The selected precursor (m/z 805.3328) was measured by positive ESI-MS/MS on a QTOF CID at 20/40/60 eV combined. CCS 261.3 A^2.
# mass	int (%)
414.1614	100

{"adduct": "[2M+Na]+", "formula": "C20H23F2N3O3", "precursor_ion": "C40H46F4N6NaO6+"}
